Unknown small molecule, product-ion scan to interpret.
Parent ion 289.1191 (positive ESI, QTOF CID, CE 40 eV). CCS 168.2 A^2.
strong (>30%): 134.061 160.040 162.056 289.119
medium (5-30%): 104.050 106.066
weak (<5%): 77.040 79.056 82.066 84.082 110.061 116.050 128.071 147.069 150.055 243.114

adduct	[M+H]+
formula	C15H16N2O4
groups	carboxylic acid; amide; pyridine; piperidine; furan
smiles	Cc1ccc2oc(C(=O)N3CCCC(C(=O)O)C3)cc2n1
name	1-{5-methylfuro[3,2-b]pyridine-2-carbonyl}piperidine-3-carboxylic acid
